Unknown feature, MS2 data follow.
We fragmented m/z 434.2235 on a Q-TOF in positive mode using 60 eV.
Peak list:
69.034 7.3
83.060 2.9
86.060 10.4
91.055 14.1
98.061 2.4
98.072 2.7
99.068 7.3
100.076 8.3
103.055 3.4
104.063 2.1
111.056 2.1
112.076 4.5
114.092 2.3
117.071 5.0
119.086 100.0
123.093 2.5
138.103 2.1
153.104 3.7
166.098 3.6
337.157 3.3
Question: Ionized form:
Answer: [M+H]+
Question: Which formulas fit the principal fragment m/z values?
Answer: 166.098 C8H12N3O+; 153.104 C8H13N2O+; 119.086 C9H11+; 117.071 C9H9+; 112.076 C6H10NO+; 100.076 C5H10NO+; 86.060 C4H8NO+; 69.034 C4H5O+
Question: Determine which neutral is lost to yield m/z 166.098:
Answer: C13H20N2O2S
Question: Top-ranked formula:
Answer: C21H31N5O3S
Question: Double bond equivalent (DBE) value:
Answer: 9
Question: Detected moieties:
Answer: amide, sulfonamide, benzene ring, piperazine
Question: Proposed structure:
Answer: Cc1cc(C)c(S(=O)(=O)N2CCN(C(=O)CC(C)n3nc(C)nc3C)CC2)c(C)c1
